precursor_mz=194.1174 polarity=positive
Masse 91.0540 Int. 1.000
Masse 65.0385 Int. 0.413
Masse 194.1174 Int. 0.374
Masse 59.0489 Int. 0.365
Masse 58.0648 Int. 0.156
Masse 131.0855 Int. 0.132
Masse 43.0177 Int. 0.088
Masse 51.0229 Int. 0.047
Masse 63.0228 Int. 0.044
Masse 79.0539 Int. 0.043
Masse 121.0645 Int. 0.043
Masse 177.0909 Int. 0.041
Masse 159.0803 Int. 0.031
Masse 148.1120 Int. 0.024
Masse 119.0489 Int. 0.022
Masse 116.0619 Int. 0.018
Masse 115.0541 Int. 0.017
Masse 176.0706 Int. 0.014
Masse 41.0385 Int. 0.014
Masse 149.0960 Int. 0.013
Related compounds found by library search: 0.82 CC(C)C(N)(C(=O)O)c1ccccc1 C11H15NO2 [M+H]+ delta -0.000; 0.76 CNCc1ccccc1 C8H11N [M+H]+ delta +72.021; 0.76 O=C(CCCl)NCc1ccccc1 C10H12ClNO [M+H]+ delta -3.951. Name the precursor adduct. [M+H]+. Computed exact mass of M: 193.1103. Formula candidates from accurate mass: C11H15NO2 (-0.8 ppm), C6H16ClN5 (+3.6 ppm). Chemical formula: C11H15NO2. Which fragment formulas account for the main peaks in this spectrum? 177.0909 C11H13O2+; 131.0855 C10H11+; 91.0540 C7H7+; 79.0539 C6H7+; 59.0489 C3H7O+; 58.0648 C3H8N+; 51.0229 C4H3+; 43.0177 C2H3O+. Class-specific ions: 91.0540 = benzyl/tropylium. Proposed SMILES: C(=O)(O)C(C)(C)C(N)c1ccccc1. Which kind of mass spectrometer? Orbitrap ID-X, MSn scans merged into one pseudo-MS2. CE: stepped or merged NCE 15/20/40/60.
